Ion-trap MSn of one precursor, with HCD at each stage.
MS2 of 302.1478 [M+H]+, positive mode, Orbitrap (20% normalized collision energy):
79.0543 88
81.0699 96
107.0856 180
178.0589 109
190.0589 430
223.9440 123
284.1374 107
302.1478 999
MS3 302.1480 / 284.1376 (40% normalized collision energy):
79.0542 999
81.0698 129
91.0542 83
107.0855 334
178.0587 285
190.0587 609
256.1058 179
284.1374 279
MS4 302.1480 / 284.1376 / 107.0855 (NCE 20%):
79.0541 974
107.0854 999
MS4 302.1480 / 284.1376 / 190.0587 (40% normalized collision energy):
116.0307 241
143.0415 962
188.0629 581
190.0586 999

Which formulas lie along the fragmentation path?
C14H19F3N3O+, minus H2O gives C14H17F3N3+, minus C6H6F3N3 gives C8H11+
C14H19F3N3O+, minus H2O gives C14H17F3N3+, minus C7H10 gives C7H7F3N3+
formula	C14H18F3N3O
smiles	C1CCC2(CCOCC2)N1c1nc(C)cc(C(F)(F)F)n1
